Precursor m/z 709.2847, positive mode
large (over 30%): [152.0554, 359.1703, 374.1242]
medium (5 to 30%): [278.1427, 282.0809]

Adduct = [2M+H]+
Formula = C20H22N2O2S
Instrument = Bruker timsTOF Pro 2
Collision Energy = 20/40/60 eV combined
Ccs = 261.8
